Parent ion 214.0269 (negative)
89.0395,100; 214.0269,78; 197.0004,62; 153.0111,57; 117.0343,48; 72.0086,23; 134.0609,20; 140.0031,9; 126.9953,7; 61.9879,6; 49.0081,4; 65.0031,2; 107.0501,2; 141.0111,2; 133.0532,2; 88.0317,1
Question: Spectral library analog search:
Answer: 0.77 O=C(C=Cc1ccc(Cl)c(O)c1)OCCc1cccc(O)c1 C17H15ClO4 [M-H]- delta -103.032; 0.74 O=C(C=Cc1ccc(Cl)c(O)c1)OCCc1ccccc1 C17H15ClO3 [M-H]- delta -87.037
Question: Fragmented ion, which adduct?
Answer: [M-H]-
Question: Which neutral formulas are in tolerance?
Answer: C4H11Cl2N5O (+0.5 ppm), C5H8F3N3OS (+0.7 ppm), C8H10NO4P (-2.6 ppm), C9H10ClNO3 (-3.5 ppm); 6 CHNOPSFCl formulas within 5 ppm
Question: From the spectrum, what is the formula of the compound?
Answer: C9H10ClNO3
Question: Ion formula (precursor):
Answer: C9H9ClNO3-
Question: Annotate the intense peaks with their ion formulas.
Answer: 197.0004 C9H6ClO3-, 153.0111 C8H6ClO-, 89.0395 C7H5-
Question: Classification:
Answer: Amino acids, peptides, and analogues
Question: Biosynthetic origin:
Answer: Amino acids and Peptides; Small peptides
Question: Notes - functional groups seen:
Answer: carboxylic acid, phenol, primary amine, benzene ring, aryl chloride
Question: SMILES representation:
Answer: NC(Cc1ccc(O)c(Cl)c1)C(=O)O
Question: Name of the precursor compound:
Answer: 3-Chloro-L-tyrosine
Question: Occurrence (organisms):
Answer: Homo sapiens
Question: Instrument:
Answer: Orbitrap ID-X, MSn scans merged into one pseudo-MS2
Question: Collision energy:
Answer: merged NCE 20/30/40/60
